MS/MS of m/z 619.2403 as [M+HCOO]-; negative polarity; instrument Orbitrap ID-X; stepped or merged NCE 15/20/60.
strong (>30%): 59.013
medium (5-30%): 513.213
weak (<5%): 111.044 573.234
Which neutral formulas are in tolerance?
C26H49Cl2O5PS (+1.0 ppm), C30H38O11 (+1.2 ppm), C19H37ClF6N8OS (+3.0 ppm), C21H43ClF4N4O3S2 (+3.4 ppm); 263 CHNOPSFCl formulas within 5 ppm
What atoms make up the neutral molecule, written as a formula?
C30H38O11
MS2 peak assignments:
573.234 C30H37O11-, 513.213 C28H33O9-, 59.013 C2H3O2-
Class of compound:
Lipids and lipid-like molecules / Prenol lipids
Write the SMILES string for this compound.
CC(=O)OC1CC(O)C23COC(O)C1(C)C2CC(O)C1(C)C2C(=O)CC(c4ccoc4)C2(C)C(OC(C)=O)C(=O)C13
State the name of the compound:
Isochuanliansu
Taxonomic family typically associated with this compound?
Meliaceae
